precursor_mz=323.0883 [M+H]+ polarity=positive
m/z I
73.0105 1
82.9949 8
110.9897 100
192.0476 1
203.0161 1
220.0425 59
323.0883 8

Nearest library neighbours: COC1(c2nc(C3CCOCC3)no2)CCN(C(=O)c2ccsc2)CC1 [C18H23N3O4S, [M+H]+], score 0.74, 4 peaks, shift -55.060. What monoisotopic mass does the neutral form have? 322.0810. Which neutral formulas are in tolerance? C15H18N2O2S2 (+0.2 ppm), C14H20ClFO3S (+1.4 ppm), C14H18Cl2F2N2 (-1.5 ppm), C17H13F3O3 (-2.0 ppm), C12H22ClF3S2 (+2.1 ppm); 45 CHNOPSFCl formulas within 5 ppm. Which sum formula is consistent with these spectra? C15H18N2O2S2. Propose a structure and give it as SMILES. O=C(NCC(c1ccoc1)N1CCSCC1)c1ccsc1. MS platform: Orbitrap ID-X, MSn scans merged into one pseudo-MS2. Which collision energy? NCE 20/30/40/60 merged.
